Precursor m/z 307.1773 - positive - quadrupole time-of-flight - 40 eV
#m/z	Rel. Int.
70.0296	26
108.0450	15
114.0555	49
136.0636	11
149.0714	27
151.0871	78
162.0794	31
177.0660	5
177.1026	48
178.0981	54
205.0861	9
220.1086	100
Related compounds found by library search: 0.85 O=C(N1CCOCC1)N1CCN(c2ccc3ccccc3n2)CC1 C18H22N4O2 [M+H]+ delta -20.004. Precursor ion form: [M+H]+. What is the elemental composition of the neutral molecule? C15H22N4O3. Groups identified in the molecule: methoxy; urea; pyridine; piperazine; morpholine. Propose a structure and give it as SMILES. COc1ccc(N2CCN(C(=O)N3CCOCC3)CC2)nc1.
